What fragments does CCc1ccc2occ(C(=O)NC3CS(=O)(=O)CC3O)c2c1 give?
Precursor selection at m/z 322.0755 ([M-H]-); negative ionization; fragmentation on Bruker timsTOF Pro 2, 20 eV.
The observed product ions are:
242.082 100 C14H12NO3-
78.987 44 CH3O2S-
187.076 15 C12H11O2-
63.963 5 O2S-
214.088 3 C13H12NO2-
304.064 3 C15H14NO4S-
322.074 3 C15H16NO5S-
CCS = 174.2
